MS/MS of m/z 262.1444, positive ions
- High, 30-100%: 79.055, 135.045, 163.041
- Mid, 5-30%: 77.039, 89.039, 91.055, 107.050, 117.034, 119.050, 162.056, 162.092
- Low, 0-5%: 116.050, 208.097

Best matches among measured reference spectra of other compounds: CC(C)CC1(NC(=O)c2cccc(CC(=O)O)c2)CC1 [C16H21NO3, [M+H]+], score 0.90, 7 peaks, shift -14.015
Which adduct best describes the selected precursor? [M+H]+
Which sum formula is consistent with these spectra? C15H19NO3
RDBE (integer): 7
Report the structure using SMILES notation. CCN(CC1CC1)C(=O)c1cccc(CC(=O)O)c1
Instrument: Bruker timsTOF Pro 2
Collision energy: 40 eV
CCS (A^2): 160.9
